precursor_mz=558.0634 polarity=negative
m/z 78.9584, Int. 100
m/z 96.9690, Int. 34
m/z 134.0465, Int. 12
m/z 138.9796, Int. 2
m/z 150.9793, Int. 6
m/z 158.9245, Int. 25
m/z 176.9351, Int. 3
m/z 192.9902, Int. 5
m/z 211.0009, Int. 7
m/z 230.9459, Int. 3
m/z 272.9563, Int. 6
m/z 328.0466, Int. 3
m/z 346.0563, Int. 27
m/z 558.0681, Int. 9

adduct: [M-H]-
formula: C15H23N5O14P2
fragments: 158.9245 HO6P2-; 96.9690 H2O4P-; 78.9584 O3P-
class: Purine nucleotides / Purine ribonucleotides
np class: Carbohydrates; Nucleosides
groups: aldehyde, alcohol, phosphate, imidazole, pyrimidine
name: Adenosine 5'-diphosphoribose
smiles: Nc1ncnc2c1ncn2C1OC(COP(=O)(O)OP(=O)(O)OCC(O)C(O)C(O)C=O)C(O)C1O
main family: Fabaceae
instrument: Orbitrap ID-X
collision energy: merged NCE 20/45/60
